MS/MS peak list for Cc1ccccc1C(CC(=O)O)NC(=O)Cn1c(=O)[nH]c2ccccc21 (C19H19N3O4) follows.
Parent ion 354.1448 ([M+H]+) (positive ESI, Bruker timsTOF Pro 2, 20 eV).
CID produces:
Intense, above 30% of base peak at m/z 294.123 [C17H16N3O2+] / 192.077 [C9H10N3O2+] / 175.050 [C9H7N2O2+] / 147.056 [C8H7N2O+] / 145.065 [C10H9O+] / 121.065 [C8H9O+] / 120.081 [C8H10N+].
Moderate, 5-30% at m/z 354.143 [C19H20N3O4+] / 163.076 [C10H11O2+].
Ion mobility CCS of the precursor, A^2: 185.3
